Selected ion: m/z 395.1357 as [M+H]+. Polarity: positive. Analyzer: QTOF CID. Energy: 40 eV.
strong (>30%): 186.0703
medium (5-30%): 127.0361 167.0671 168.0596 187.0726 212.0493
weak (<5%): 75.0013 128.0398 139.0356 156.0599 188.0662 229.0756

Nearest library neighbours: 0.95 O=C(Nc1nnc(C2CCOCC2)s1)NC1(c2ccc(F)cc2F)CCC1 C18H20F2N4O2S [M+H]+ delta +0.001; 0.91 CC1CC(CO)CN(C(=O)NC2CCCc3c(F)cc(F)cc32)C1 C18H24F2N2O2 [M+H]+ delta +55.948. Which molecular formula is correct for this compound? C18H20F2N4O2S. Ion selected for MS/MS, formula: C18H21F2N4O2S+. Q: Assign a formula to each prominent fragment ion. 229.0756 C8H13N4O2S+; 168.0596 C7H10N3S+; 167.0671 C10H9F2+; 127.0361 C7H5F2+. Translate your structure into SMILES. O=C(Nc1nnc(C2CCOCC2)s1)NC1(c2c(F)cccc2F)CCC1.
